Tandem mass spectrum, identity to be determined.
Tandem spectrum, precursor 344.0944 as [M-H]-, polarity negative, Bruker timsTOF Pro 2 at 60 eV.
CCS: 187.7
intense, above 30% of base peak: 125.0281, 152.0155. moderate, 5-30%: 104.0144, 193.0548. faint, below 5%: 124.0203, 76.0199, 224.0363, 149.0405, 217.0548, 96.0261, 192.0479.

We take [M-H]-, so the intact neutral weighs 344.0944 + 1.0073 = 345.1017 Da.
Formula: C18H16FNO5, +1.2 ppm, RDBE 11 (one of 81 candidates at 10 ppm).
Given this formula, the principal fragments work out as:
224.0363 C10H7FNO4-, loss of C8H8O
193.0548 C10H8FNO2-, loss of C8H7O3
152.0155 C7H3FNO2-, loss of C11H12O3
125.0281 C6H4FNO-, loss of C12H11O4
124.0203 C6H3FNO-, loss of C12H12O4
104.0144 C6H2NO-, loss of C12H13FO4
The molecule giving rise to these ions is COc1ccccc1Oc1ccc(NC(=O)C2(C(=O)O)CC2)cc1F (C18H16FNO5).
